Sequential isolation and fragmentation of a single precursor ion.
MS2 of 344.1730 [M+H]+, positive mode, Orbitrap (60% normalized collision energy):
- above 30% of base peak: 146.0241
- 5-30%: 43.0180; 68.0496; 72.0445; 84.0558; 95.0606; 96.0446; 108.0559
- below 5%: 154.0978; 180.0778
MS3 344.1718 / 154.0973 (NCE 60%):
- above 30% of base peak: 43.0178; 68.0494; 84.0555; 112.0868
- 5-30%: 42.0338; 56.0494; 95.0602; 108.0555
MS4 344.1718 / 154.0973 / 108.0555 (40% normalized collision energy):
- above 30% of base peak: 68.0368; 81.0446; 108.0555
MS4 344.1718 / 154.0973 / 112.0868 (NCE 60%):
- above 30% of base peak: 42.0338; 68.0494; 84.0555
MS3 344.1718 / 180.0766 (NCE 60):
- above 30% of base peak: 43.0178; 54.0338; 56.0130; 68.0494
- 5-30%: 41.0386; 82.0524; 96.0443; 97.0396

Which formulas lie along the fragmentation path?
C17H22N5O3+, minus C10H10N2O2 gives C7H12N3O+, minus C2H6O gives C5H6N3+
C17H22N5O3+, minus C10H10N2O2 gives C7H12N3O+, minus C2H2O gives C5H10N3+
C17H22N5O3+, minus C9H12N2O gives C8H10N3O2+
formula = C17H21N5O3
smiles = Cc1nc(C2CCN(C(=O)Nc3ccc(C(=O)N(C)C)cc3)C2)no1
